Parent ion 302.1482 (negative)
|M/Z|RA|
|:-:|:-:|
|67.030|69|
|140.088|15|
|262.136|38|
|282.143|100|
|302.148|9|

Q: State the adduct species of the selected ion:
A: [M-H]-
Q: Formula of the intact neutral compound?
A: C14H20F3N3O
Q: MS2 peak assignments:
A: 282.143 C14H18F2N3O-, 262.136 C14H17FN3O-, 67.030 C3H3N2-
Q: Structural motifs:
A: amide; pyrazole; trifluoromethyl
Q: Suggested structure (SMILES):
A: O=C(CCn1cccn1)NC1CCCCC1CC(F)(F)F
Q: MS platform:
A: Bruker timsTOF Pro 2
Q: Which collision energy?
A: 20 eV
